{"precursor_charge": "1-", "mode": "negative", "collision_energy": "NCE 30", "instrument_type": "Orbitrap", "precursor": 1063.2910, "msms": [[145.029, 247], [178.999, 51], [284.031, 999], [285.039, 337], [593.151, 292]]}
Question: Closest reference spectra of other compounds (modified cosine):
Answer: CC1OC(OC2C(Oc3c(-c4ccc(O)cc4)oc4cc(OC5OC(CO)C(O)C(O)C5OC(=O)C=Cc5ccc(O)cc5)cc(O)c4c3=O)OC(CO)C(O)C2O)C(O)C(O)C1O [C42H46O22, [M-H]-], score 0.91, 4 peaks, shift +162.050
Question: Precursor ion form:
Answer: [M-H]-
Question: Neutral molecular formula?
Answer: C48H56O27
Question: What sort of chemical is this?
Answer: Flavonoids / Flavonoid glycosides
Question: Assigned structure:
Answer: CC1OC(OC2C(Oc3c(-c4ccc(O)cc4)oc4cc(OC5OC(CO)C(O)C(OC6OC(CO)C(O)C(O)C6O)C5OC(=O)C=Cc5ccc(O)cc5)cc(O)c4c3=O)OC(CO)C(O)C2O)C(O)C(O)C1O
Question: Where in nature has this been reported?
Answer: Allium ursinum
